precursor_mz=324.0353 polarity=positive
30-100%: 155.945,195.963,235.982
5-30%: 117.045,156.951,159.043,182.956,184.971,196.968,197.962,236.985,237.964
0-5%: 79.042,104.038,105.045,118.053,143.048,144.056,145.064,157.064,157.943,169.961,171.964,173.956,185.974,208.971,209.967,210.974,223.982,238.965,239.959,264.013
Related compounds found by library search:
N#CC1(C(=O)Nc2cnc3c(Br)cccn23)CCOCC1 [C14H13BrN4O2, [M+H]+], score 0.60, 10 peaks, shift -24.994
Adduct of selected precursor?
[M+H]+
Which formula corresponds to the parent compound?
C13H14BrN3O2
Annotated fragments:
237.964 C8H5BrN3O+; 235.982 C9H7BrN3+; 195.963 C7H5BrN2+
Resolved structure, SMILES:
COC1(C(=O)Nc2cnc3c(Br)cccn23)CCC1
Identify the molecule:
N-{8-bromoimidazo[1,2-a]pyridin-3-yl}-1-methoxycyclobutane-1-carboxamide
Instrument:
Bruker timsTOF Pro 2
CE:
60 eV
Collision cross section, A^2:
166.5
